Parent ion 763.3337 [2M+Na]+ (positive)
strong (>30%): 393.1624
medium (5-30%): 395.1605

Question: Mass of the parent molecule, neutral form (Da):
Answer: 370.1726
Question: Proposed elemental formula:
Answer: C18H27FN2O3S
Question: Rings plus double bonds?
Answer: 6
Question: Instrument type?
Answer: Bruker timsTOF Pro 2
Question: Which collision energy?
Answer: 20/40/60 eV combined
Question: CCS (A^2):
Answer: 269.2
